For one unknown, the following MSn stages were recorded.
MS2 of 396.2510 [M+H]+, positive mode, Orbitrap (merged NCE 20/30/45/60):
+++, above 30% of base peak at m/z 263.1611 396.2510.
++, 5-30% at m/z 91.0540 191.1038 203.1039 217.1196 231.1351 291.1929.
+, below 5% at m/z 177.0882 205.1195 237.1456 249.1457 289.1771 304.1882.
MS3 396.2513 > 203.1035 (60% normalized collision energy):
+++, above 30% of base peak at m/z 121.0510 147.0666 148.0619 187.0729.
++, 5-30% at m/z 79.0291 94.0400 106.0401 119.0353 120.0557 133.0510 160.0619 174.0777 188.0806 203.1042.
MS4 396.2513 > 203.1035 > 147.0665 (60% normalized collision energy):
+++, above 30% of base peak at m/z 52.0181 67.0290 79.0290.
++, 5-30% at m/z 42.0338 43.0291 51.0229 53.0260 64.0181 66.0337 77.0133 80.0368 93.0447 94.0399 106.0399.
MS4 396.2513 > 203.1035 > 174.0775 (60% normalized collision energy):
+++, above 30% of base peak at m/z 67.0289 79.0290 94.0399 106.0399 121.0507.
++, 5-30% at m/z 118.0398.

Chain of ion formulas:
C21H30N7O+ -(C12H19NO)-> C9H11N6+ -(C2H4N2)-> C7H7N4+
C21H30N7O+ -(C12H19NO)-> C9H11N6+ -(CH3N)-> C8H8N5+
Q: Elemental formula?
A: C21H29N7O
Q: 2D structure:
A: COCCCNc1nc(N2CCN(Cc3ccccc3)CC2)nc2c1cnn2C
